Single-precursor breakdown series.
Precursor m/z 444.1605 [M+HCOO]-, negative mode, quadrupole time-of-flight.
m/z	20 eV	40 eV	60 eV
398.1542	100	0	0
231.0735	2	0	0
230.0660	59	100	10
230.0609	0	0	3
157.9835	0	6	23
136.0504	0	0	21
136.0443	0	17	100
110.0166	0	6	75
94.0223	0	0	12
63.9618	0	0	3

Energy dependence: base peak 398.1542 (C18H25FN3O4S-) at low CE -> 136.0443 (C4H10NO2S-) at high CE.
{"formula": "C18H26FN3O4S", "smiles": "CCN(CC)S(=O)(=O)c1ccc(F)c(C(=O)NCCC(=O)N2CCCC2)c1"}
